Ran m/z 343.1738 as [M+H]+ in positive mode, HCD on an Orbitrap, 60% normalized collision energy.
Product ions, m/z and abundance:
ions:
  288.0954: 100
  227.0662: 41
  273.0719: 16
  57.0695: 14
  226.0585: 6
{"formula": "C16H21F3N4O", "smiles": "CC(C)CNC(=O)c1cc2nc(C(C)(C)C)cc(C(F)(F)F)n2n1"}
